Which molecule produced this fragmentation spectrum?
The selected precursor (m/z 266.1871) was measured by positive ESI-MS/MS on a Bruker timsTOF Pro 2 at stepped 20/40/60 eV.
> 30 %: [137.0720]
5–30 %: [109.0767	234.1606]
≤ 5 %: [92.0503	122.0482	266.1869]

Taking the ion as [M+H]+, the neutral mass is 266.1871 - 1.0073 = 265.1798 Da.
Of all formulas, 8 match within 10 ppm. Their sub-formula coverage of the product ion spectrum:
C7H23N9S +0.4 ppm, 0%
C11H24FN3O3 -1.3 ppm, 0%
C14H23N3O2 +3.0 ppm, 100%
C9H24ClN7 +6.2 ppm, 83%
C7H20FN9O +8.8 ppm, 12%
Alternative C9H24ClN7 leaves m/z 234.1606 unexplained; C14H23N3O2 annotates it as C13H20N3O+.
In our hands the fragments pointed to C14H23N3O2: +3.0 ppm, RDBE 5.
Proposed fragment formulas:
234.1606 C13H20N3O+, loss of methanol (CH4O)
137.0720 C7H9N2O+, loss of C7H15NO
109.0767 C6H9N2+, loss of C8H15NO2
Substructure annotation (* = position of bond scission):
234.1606 *C1(C)CCN(C(=O)c2cn(C)nc2CC)CC1
137.0720 *C(=O)c1cn(C)nc1CC
109.0767 *c1cn(C)nc1CC
Assigned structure CCc1nn(C)cc1C(=O)N1CCC(C)(OC)CC1; molecular formula C14H23N3O2.
